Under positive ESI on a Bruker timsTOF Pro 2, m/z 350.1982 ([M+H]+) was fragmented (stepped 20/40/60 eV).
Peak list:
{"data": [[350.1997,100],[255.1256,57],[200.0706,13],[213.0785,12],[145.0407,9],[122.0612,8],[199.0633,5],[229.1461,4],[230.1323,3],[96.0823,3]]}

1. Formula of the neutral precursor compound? C20H23N5O
2. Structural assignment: O=C(Nc1ccc(-c2nnc3n2CCCCC3)cc1)c1c(C)ccn1C
